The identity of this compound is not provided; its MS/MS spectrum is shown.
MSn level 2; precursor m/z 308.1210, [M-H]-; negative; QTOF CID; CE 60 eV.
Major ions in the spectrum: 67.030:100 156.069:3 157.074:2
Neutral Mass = 309.1277
Precursor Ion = C18H15FN3O-
Fragments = 156.069 C10H8N2-; 67.030 C3H3N2-
Formula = C18H16FN3O
Smiles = O=C(NCc1ccc(F)cc1)c1ccc(Cn2ccnc2)cc1
